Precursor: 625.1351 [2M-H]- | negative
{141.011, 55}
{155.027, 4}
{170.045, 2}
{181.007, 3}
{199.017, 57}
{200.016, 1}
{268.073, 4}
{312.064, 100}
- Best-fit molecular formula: C14H16ClNO5
- Assign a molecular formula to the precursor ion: C28H31Cl2N2O10-
- Give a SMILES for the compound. Cc1cc(OCC(=O)N2CCOCC2C(=O)O)ccc1Cl
- So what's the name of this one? 4-[2-(4-chloro-3-methylphenoxy)acetyl]morpholine-3-carboxylic acid
- Instrument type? Bruker timsTOF Pro 2
- Which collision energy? 20/40/60 eV combined
- CCS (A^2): 237.3
